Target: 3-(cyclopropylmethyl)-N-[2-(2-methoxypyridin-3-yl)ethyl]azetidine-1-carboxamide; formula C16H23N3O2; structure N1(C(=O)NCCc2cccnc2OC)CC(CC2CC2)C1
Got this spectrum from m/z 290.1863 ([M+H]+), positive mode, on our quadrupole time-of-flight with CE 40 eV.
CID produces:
77.0394 = 20 "C6H5+"
91.0551 = 17 "C7H7+"
93.0707 = 36 "C7H9+"
95.0861 = 57 "C7H11+"
104.0502 = 48 "C7H6N+"
106.0665 = 12 "C7H8N+"
112.1128 = 11 "C7H14N+"
120.0453 = 18 "C7H6NO+"
121.0529 = 23 "C7H7NO+"
122.0612 = 43 "C7H8NO+"
136.0764 = 100 "C8H10NO+"
179.0820 = 25 "C9H11N2O2+"
CCS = 172.4
